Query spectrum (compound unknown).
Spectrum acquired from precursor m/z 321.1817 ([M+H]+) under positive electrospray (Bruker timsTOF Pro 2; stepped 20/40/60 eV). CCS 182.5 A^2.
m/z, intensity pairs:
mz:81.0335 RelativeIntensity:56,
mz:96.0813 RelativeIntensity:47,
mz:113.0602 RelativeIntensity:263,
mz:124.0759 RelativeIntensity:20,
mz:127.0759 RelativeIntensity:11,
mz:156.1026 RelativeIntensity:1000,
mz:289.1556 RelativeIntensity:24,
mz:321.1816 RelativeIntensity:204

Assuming [M+H]+, what neutral mass results? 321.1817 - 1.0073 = 320.1744 Da.
26 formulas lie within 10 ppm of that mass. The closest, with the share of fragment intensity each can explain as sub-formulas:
C10H24N8O2S +0.4 ppm, 100%
C14H25FN2O5 -1.0 ppm, 100%
C17H24N2O4 +2.5 ppm, 100%
C12H25ClN6O2 +5.2 ppm, 100%
C11H25N6O3P +5.8 ppm, 100%
Result: C17H24N2O4 (+2.5 ppm, RDBE 7). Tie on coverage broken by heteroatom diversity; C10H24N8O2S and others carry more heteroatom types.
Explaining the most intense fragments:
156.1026 C8H14NO2+, loss of C9H11NO2
113.0602 C6H9O2+, loss of C11H16N2O2
96.0813 C6H10N+, loss of C11H15NO4
81.0335 C5H5O+, loss of C12H20N2O3
Structural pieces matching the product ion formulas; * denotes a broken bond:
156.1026 *CN1CCC(C(=O)OC)CC1
96.0813 *CN1CCC(*)CC1
All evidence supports C17H24N2O4 with the connectivity COC(=O)C1CCN(CC(=O)Nc2cc(C)ccc2OC)CC1.
